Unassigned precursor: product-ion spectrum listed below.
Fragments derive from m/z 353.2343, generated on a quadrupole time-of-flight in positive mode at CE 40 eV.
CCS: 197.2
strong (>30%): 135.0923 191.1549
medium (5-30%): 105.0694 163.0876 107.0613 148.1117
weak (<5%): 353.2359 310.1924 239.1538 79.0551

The [M+H]+ assignment implies a neutral mass of 353.2343 - 1.0073 = 352.2270 Da.
Taking C21H28N4O from the 26 candidates at 10 ppm (+2.0 ppm error, RDBE 10).
Product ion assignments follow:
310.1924 C19H24N3O+, loss of C2H5N
191.1549 C12H19N2+, loss of C9H10N2O
163.0876 C9H11N2O+, loss of C12H18N2
148.1117 C10H14N+, loss of C11H15N3O
135.0923 C8H11N2+, loss of C13H18N2O
107.0613 C6H7N2+, loss of C15H22N2O
105.0694 C8H9+, loss of C13H20N4O
Parts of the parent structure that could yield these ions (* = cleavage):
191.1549 *N1CCN(CCc2ccccc2)CC1
163.0876 *C(=O)Cc1cnn2c1CCCC2
135.0923 *Cc1cnn2c1CCCC2
105.0694 *CCc1ccccc1
Hit: 1-[4-(2-phenylethyl)piperazin-1-yl]-2-{4H,5H,6H,7H-pyrazolo[1,5-a]pyridin-3-yl}ethan-1-one, C21H28N4O, O=C(Cc1cnn2c1CCCC2)N1CCN(CCc2ccccc2)CC1
